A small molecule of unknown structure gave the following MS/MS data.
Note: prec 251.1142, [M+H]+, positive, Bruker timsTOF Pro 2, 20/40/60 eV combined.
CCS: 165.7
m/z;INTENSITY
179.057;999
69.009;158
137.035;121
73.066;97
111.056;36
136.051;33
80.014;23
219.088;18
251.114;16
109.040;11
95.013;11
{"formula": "C11H14N4O3", "name": "6-[3-(2-methoxypropan-2-yl)-1,2,4-oxadiazol-5-yl]-2-methyl-2,3-dihydropyridazin-3-one", "smiles": "COC(C)(C)c1noc(-c2ccc(=O)n(C)n2)n1"}
